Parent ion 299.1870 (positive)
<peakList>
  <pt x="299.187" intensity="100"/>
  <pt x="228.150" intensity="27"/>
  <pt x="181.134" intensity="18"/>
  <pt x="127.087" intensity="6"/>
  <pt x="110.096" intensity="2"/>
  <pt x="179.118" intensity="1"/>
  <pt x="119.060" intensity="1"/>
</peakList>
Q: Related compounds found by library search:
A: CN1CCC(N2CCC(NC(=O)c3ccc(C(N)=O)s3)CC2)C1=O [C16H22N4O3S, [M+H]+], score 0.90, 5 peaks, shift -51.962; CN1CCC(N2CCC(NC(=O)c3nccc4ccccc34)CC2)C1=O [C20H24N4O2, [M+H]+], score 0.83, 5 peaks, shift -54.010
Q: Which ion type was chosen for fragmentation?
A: [M+H]+
Q: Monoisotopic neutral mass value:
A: 298.1794
Q: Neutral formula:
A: C17H22N4O
Q: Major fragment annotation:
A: 228.150 C14H18N3+, 181.134 C10H17N2O+, 127.087 C6H11N2O+
Q: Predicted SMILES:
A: CN1CCC(N2CCC(c3c[nH]c4ncccc34)CC2)C1=O
Q: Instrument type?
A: Orbitrap ID-X
Q: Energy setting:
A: NCE 20
